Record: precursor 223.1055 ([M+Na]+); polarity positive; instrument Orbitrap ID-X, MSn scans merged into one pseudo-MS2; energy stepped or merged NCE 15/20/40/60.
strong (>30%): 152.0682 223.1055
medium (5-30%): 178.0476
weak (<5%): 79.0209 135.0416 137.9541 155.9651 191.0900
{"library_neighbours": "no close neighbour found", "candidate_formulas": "C9H16N2O3 (+0.9 ppm)", "formula": "C9H16N2O3", "smiles": "CCNC(=O)NC1(C(=O)O)CCCC1"}
